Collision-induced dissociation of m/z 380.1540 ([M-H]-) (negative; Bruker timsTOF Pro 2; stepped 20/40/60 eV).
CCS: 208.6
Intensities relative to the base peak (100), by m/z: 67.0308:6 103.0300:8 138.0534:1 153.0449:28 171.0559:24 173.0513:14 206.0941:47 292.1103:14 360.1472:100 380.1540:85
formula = C20H20FN5O2
smiles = O=C(NC1CC(Cn2ccnc2)CC1O)c1ccc(-c2cncnc2)cc1F
